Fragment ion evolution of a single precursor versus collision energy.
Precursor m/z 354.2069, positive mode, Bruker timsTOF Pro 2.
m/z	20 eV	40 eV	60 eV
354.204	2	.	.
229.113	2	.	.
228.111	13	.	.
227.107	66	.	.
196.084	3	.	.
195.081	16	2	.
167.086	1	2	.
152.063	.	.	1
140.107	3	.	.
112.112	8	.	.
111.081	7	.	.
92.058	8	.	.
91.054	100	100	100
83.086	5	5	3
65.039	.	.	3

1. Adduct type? [M+H]+
2. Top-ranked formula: C22H27NO3
3. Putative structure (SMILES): COc1cc(CNC(=O)C2CCCCC2)ccc1OCc1ccccc1
